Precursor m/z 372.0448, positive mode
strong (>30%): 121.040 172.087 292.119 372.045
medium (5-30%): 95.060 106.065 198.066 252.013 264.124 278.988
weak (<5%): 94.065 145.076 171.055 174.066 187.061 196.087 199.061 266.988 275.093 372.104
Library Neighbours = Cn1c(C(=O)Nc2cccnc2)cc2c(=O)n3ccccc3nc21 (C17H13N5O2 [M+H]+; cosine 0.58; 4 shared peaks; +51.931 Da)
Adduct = [M+H]+
Neutral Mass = 371.0382
Formula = C16H14BrN5O
Rdbe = 12
Smiles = O=c1c(Br)c(NCCc2ccccn2)cnn1-c1ccccn1
Instrument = Orbitrap ID-X
Collision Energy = NCE 20%
